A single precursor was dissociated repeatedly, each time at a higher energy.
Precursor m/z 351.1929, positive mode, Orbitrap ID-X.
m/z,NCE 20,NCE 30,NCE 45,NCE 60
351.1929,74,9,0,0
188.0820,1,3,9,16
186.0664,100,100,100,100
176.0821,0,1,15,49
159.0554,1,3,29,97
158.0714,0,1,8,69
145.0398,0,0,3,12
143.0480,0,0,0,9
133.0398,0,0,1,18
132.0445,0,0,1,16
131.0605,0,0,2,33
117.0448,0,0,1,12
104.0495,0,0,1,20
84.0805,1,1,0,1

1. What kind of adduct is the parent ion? [M+H]+
2. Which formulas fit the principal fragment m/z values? 188.0820 C10H10N3O+, 186.0664 C10H8N3O+, 176.0821 C9H10N3O+, 159.0554 C9H7N2O+, 158.0714 C9H8N3+, 145.0398 C8H5N2O+, 133.0398 C7H5N2O+, 132.0445 C8H6NO+
3. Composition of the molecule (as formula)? C19H22N6O
4. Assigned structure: Cn1cc(-c2ncccc2C(=O)N2CCC(c3ccnn3C)CC2)cn1
5. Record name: 2-(1-methyl-1H-pyrazol-4-yl)-3-[4-(1-methyl-1H-pyrazol-5-yl)piperidine-1-carbonyl]pyridine
